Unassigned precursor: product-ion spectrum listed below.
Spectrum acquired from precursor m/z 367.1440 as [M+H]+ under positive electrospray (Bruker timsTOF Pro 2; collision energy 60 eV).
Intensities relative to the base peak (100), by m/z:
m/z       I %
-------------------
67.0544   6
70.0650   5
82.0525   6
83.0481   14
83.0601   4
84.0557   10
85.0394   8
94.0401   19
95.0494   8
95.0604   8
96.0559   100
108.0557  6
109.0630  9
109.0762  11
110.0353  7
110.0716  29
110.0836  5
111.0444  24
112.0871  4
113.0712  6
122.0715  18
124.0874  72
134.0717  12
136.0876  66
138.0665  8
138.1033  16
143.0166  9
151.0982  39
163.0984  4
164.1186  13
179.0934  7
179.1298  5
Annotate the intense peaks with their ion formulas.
151.0982 C7H11N4+, 136.0876 C7H10N3+, 124.0874 C6H10N3+, 110.0716 C5H8N3+, 96.0559 C4H6N3+
Name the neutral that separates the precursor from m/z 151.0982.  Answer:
C9H12O4S
Neutral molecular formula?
C16H22N4O4S
Rings/DBs:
8
Compound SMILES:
n1(CC)nccc1N1CCCC(NS(=O)(=O)c2cc(C)oc2C)C1=O
